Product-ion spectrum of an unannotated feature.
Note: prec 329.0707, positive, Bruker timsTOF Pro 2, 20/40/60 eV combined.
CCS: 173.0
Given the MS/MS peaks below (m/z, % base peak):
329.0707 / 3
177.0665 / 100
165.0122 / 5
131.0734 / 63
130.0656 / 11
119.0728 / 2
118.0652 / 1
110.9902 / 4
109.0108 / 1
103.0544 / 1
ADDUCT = [M+H]+
FORMULA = C15H12N4O3S
SMILES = O=[N+]([O-])c1ccc2c(c1)N(Cc1nnc(-c3cccs3)o1)CC2
